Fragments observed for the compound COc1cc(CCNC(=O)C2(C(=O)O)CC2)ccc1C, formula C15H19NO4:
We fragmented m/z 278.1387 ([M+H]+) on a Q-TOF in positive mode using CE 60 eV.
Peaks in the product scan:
**+++ [above 30% of base peak]** 91.055, 115.055
**++ [5-30%]** 77.040, 79.055, 103.055, 104.062, 117.070, 119.050, 119.086, 133.066, 134.073, 147.081
